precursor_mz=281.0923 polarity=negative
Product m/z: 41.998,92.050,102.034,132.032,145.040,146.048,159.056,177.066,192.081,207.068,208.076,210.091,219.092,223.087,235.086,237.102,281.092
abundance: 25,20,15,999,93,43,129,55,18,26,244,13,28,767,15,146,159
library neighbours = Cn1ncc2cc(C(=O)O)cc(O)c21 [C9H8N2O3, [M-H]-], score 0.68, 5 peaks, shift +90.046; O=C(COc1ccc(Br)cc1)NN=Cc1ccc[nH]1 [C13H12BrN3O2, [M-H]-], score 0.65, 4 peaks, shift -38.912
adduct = [M-H]-
candidate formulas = C11H15ClN6O (0.0 ppm), C13H18ClF3O (-0.9 ppm), C8H15F5N2O3 (-2.5 ppm), C16H14N2O3 (-3.1 ppm); 16 CHNOPSFCl formulas within 5 ppm
formula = C16H14N2O3
fragments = 237.102 C15H13N2O-; 223.087 C14H11N2O-; 208.076 C14H10NO-; 159.056 C9H7N2O-; 132.032 C7H4N2O-
class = Organoheterocyclic compounds > Benzopyrazoles > Indazoles
name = bendazac
smiles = O=C(O)COc1nn(Cc2ccccc2)c2ccccc12
instrument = Orbitrap ID-X
collision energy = stepped or merged NCE 15/20/60
